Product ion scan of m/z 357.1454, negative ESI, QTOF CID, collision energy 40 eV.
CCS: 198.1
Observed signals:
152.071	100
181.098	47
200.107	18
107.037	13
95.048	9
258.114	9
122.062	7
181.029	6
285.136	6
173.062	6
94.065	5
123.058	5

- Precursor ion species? [M-H]-
- Formula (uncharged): C19H22N2O5
- Canonical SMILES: Cc1cc(C2(NC(=O)CCc3ccc(C(=O)O)cc3)CCOCC2)on1
- Any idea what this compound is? 4-(2-{[4-(3-methyl-1,2-oxazol-5-yl)oxan-4-yl]carbamoyl}ethyl)benzoic acid
